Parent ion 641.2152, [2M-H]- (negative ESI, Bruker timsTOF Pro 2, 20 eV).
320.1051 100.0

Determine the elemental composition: C18H15N3O3
How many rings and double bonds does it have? 13
